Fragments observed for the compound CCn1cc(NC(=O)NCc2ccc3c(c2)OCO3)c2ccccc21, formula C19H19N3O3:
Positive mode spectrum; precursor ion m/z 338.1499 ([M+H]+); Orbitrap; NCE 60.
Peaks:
79.0538 7 C6H7+
106.0647 4 C7H8N+
132.0678 8 C8H8N2+
133.0756 5 C8H9N2+
135.0436 100 C8H7O2+
160.0992 7 C10H12N2+
161.1069 12 C10H13N2+
187.0863 4 C11H11N2O+
